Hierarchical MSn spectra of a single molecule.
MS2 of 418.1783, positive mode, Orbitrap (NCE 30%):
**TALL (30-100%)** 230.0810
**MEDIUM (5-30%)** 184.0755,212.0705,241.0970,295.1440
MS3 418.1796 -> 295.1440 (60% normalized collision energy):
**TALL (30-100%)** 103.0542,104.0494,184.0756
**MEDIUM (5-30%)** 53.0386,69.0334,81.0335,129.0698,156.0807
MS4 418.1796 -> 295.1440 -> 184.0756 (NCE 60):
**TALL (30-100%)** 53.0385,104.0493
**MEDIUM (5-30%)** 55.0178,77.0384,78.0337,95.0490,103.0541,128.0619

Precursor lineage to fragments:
C21H28N3O4S+ -(C3H9NO2S)-> C18H19N2O2+ -(C6H9NO)-> C12H10NO+
Ion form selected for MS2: [M+H]+
Give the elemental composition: C21H27N3O4S
What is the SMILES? C1(N(C)S(=O)(=O)CC)CCN(C(=O)c2nc(-c3ccccc3)oc2C2CC2)CC1
